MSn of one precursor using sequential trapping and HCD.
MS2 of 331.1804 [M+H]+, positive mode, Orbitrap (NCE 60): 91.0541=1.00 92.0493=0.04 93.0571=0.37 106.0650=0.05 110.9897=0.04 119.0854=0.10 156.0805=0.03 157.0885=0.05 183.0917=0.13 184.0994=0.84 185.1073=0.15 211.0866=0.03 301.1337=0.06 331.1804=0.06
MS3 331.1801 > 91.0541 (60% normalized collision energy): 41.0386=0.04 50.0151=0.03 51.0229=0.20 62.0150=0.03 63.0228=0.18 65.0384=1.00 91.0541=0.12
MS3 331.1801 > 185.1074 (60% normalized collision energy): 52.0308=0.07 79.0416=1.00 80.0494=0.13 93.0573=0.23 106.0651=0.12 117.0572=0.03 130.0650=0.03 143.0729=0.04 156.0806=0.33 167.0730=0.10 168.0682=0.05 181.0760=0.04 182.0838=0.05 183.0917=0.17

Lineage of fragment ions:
C22H23N2O+ -(C15H16N2O)-> C7H7+
C22H23N2O+ -(C10H10O)-> C12H13N2+
Question: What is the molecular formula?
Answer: C22H22N2O
Question: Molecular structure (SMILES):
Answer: CCC(C(=O)Nc1ccc(Cc2ccncc2)cc1)c1ccccc1
